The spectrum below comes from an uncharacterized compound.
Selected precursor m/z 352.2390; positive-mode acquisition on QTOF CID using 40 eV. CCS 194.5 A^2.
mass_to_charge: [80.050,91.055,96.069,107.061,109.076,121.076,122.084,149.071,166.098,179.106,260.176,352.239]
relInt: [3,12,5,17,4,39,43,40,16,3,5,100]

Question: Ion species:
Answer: [M+H]+
Question: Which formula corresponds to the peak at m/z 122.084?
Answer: C7H10N2+
Question: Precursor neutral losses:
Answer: C7H8 (toluene) to 260.176
Question: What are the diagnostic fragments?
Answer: 91.055 = benzyl/tropylium
Question: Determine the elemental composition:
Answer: C22H29N3O
Question: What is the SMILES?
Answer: Cn1cncc1C1CC1C(=O)NCC1(Cc2ccccc2)CCCCC1
Question: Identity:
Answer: rac-(1R,2R)-N-[(1-benzylcyclohexyl)methyl]-2-(1-methyl-1H-imidazol-5-yl)cyclopropane-1-carboxamide
